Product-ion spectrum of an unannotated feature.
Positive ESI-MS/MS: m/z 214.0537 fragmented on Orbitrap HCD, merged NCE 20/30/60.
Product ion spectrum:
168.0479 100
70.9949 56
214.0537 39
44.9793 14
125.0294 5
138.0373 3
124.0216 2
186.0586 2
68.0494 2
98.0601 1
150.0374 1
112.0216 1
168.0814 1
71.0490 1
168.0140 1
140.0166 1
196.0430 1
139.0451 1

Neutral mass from [M+H]+: 214.0537 - 1.0073 = 213.0464 Da.
Even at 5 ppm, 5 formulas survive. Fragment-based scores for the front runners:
C9H11NO3S +2.2 ppm, 99%
C7H13F2NS2 +3.2 ppm, 38%
C6H12FNO4S -3.2 ppm, 39%
Fragment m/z 138.0373 (C7H8NS+) is derivable from C9H11NO3S only; C6H12FNO4S lacks the atoms for it.
Top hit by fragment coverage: C9H11NO3S [+2.2 ppm, RDBE 5]
Peak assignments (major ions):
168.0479 C8H10NOS+, loss of formic acid (or H2O + CO) (CH2O2)
125.0294 C6H7NS+, loss of C3H5O3
Which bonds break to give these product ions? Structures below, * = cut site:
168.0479 *Cc1csc(C2CCOC2)n1
The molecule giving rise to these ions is O=C(O)Cc1csc(C2CCOC2)n1 (C9H11NO3S).
